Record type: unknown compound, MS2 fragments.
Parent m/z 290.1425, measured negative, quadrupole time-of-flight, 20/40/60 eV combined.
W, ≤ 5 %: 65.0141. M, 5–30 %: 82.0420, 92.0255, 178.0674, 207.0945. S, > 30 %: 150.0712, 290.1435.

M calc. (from [M-H]-): 290.1425 + 1.0073 = 291.1498 Da
Q: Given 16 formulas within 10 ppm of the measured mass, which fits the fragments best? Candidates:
C14H18FN5O +0.8 ppm, 100%
C11H19F2N5O2 -3.1 ppm, 77%
C9H21N7O2S +7.0 ppm, 100%
Candidates C14H18FN5O and C9H21N7O2S share identical fragment coverage; final call C14H18FN5O (+0.8 ppm, RDBE 8).
Explained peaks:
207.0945 C11H12FN2O-, loss of C3H5N3
178.0674 C10H9FNO-, loss of C4H8N4
150.0712 C9H9FN-, loss of C5H8N4O
92.0255 C4H2N3-, loss of C10H15FN2O
65.0141 C3HN2-, loss of C11H16FN3O
Fragment-to-structure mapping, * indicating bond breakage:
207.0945 *CNC(=O)NCc1cc(C)c(F)c(C)c1
178.0674 *C(=O)NCc1cc(C)c(F)c(C)c1
150.0712 *NCc1cc(C)c(F)c(C)c1
Result: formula C14H18FN5O, SMILES Cc1cc(CNC(=O)NCc2ncnn2C)cc(C)c1F
